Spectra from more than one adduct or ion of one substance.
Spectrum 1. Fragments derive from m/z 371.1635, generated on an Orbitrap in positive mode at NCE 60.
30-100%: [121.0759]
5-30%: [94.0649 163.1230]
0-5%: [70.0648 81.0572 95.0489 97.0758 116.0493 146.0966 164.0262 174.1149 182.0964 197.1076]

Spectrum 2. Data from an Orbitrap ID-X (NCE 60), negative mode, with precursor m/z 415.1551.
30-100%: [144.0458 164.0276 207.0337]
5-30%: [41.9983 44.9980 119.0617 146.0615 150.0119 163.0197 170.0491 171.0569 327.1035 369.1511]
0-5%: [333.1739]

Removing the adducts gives 370.1562 from 371.1635 as [M+H]+; 370.1569 from 415.1551 as [M+HCOO]-.
FORMULA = C20H23ClN4O
FRAGMENTS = from the [M+HCOO]- precursor, 369.1511 C20H22ClN4O-; 207.0337 C10H8ClN2O-; 164.0276 C9H7ClN-; 150.0119 C8H5ClN-; 119.0617 C7H7N2-
SMILES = CC(C)n1cc2c(n1)C(NC(=O)Cc1c[nH]c3cccc(Cl)c13)CCC2
NAME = 2-(4-chloro-1H-indol-3-yl)-N-[2-(propan-2-yl)-4,5,6,7-tetrahydro-2H-indazol-7-yl]acetamide
